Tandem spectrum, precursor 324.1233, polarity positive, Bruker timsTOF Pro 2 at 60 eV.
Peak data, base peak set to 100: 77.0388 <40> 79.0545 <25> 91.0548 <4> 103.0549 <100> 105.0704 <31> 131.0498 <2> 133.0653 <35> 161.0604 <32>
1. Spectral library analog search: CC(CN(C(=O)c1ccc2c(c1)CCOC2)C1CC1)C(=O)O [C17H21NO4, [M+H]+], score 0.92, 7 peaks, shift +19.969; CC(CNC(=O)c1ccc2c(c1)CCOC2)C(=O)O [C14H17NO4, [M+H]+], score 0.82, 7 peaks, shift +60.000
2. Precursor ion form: [M+H]+
3. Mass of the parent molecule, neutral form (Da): 323.1158
4. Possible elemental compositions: C19H17NO4 (+0.8 ppm), C14H26ClNOS2 (+4.9 ppm), C10H20F3NO7 (-9.8 ppm); 53 CHNOPSFCl formulas within 10 ppm
5. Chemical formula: C19H17NO4
6. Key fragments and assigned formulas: 161.0604 C10H9O2+; 133.0653 C9H9O+; 105.0704 C8H9+; 103.0549 C8H7+; 91.0548 C7H7+; 79.0545 C6H7+; 77.0388 C6H5+
7. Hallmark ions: 91.0548 = benzyl/tropylium; 77.0388 = phenyl
8. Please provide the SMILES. O=C(O)C1CN(C(=O)c2ccc3c(c2)CCOC3)c2ccccc21
